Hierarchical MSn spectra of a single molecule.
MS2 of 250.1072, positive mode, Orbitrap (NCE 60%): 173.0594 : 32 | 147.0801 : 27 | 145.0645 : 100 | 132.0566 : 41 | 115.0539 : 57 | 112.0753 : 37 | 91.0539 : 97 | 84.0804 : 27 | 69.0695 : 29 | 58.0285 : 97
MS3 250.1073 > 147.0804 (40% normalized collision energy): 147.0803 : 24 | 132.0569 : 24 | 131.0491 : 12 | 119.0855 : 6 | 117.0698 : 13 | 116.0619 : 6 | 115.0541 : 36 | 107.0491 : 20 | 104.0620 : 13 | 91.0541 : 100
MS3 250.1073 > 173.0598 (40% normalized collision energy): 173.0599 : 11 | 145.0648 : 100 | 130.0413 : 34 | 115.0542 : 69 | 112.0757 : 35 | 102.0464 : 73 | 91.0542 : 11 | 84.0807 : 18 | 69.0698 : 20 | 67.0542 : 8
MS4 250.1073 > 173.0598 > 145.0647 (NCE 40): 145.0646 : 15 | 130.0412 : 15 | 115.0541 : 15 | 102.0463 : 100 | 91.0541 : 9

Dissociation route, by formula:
C13H16NO4+ -(C3H5NO3)-> C10H11O+
C13H16NO4+ -(C2H7NO2)-> C11H9O2+ -(CO)-> C10H9O+
Give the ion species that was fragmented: [M+H]+
Write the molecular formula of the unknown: C13H15NO4
Enter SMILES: COc1cccc(C2C(C(=O)O)CC(=O)N2C)c1
